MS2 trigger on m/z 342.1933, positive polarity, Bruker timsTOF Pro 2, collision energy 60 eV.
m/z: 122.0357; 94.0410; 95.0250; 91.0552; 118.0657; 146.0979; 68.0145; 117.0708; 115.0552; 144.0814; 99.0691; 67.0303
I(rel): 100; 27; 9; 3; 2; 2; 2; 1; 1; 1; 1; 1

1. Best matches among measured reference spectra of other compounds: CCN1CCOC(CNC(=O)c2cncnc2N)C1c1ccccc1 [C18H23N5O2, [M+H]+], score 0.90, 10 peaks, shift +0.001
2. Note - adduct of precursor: [M+H]+
3. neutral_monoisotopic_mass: 341.1852
4. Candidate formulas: C12H29Cl2N7 (-0.4 ppm), C15H24FN5O3 (-0.9 ppm), C18H23N5O2 (+2.5 ppm), C11H28N5O5P (+9.4 ppm); 32 CHNOPSFCl formulas within 10 ppm
5. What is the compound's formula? C18H23N5O2
6. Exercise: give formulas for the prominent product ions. 122.0357 C5H4N3O+, 94.0410 C4H4N3+, 91.0552 C7H7+
7. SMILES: CN(CC1OCCN(C)C1c1ccccc1)C(=O)c1cncnc1N
